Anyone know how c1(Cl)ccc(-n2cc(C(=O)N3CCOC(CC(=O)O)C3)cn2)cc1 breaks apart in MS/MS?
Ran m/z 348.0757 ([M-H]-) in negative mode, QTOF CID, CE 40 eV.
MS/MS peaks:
HIGH: 177.0222 [C9H6ClN2-]
MID: 203.0011 [C10H4ClN2O-], 175.0059 [C9H4ClN2-], 150.0115, 126.0119
LOW: 304.0853 [C15H15ClN3O2-], 247.0651 [C13H12ClN2O-], 221.0114, 217.0535, 207.0689, 177.0664 [C9H9N2O2-], 154.0060, 132.0335
